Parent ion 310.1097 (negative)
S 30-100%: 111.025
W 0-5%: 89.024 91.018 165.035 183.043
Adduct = [M-H]-
Candidate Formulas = C15H18FNO5 (+0.2 ppm), C8H18FN7O3S (-2.0 ppm), C10H21N3O6S (+6.0 ppm); 40 CHNOPSFCl formulas within 10 ppm
Formula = C15H18FNO5
Fragments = 111.025 C6H4FO-; 91.018 C6H3O-
Groups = carboxylic acid, amide, benzene ring, morpholine, aryl fluoride
Smiles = CC(Oc1cccc(F)c1)C(=O)N1CCOC(CC(=O)O)C1
Name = 2-{4-[2-(3-fluorophenoxy)propanoyl]morpholin-2-yl}acetic acid
Instrument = Bruker timsTOF Pro 2
Collision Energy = 40 eV
Ccs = 181.0
